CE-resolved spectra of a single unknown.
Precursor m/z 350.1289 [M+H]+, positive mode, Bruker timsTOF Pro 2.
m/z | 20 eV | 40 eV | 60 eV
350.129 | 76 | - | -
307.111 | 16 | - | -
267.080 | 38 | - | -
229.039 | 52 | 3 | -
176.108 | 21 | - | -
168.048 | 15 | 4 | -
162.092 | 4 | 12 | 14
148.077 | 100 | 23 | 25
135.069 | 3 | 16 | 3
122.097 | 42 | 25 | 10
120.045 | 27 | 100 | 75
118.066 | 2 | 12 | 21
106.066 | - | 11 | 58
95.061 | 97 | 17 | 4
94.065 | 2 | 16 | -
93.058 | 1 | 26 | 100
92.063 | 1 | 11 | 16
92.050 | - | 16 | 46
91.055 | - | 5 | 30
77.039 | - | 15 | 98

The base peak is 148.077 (C9H10NO+) when the collision energy is low and 93.058 (C6H7N+) when it is high.
- Which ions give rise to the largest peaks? 168.048 C8H10NOS+, 162.092 C10H12NO+, 148.077 C9H10NO+, 122.097 C8H12N+, 120.045 C7H6NO+, 118.066 C8H8N+, 106.066 C7H8N+, 94.065 C6H8N+
- Chemical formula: C15H19N5O3S
- Predicted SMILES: n1nnn(C2CC2)c1CS(=O)(=O)CC(=O)N(CC)c1ccccc1
